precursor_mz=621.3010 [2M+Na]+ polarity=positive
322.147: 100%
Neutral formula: C15H25NO3S. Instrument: Bruker timsTOF Pro 2. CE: stepped 20/40/60 eV. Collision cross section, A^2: 247.6.
